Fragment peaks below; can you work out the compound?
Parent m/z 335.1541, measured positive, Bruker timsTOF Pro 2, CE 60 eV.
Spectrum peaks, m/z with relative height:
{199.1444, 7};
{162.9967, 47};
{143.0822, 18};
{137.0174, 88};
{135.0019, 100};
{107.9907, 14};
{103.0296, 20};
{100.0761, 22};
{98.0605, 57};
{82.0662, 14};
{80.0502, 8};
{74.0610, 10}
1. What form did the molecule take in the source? [M+H]+
2. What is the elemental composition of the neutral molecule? C16H22N4O2S
3. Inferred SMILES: CC(C)CN1CCOC(CNC(=O)c2nc3cccnc3s2)C1
